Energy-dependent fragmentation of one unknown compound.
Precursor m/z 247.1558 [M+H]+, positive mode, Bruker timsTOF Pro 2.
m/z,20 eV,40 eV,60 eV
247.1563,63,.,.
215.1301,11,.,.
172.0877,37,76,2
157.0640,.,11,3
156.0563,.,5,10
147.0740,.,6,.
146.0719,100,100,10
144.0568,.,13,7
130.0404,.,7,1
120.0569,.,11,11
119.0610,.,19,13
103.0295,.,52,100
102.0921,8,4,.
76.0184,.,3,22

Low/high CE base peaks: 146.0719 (C8H8N3+) / 103.0295 (C6H3N2+).
Question: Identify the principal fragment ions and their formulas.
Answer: 215.1301 C12H15N4+; 172.0877 C10H10N3+; 146.0719 C8H8N3+; 144.0568 C8H6N3+; 120.0569 C6H6N3+; 119.0610 C7H7N2+; 103.0295 C6H3N2+; 76.0184 C5H2N+
Question: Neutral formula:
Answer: C13H18N4O
Question: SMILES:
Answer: C(COC)N1CCN(c2ccc(C#N)cn2)CC1
Question: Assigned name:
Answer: 6-[4-(2-methoxyethyl)piperazin-1-yl]pyridine-3-carbonitrile
